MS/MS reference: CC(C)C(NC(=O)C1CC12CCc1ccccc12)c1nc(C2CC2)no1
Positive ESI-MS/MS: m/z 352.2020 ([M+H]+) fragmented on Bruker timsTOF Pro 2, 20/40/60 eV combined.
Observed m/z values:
idx, peak_mz, rel. int.
1, 127.055, 147
2, 128.063, 779
3, 143.087, 777
4, 153.071, 281
5, 171.081, 999
6, 182.130, 148
7, 352.203, 226
